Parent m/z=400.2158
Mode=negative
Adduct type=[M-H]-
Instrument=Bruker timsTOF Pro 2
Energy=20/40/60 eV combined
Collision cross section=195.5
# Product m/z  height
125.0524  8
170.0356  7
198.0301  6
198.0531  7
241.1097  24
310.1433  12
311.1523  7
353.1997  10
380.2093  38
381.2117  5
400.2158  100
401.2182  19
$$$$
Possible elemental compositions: C21H28FN5O2 (+0.9 ppm), C18H32ClF4N3 (+2.5 ppm), C13H35N7O3S2 (-3.0 ppm), C16H31N7O3S (+5.4 ppm); 59 CHNOPSFCl formulas within 10 ppm. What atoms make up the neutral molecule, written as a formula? C21H28FN5O2. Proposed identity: N-{2-fluoro-5-[2-(2-methylpiperidin-1-yl)acetamido]phenyl}-1-propyl-1H-pyrazole-4-carboxamide. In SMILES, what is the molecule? CCCn1cc(C(=O)Nc2cc(NC(=O)CN3CCCCC3C)ccc2F)cn1.
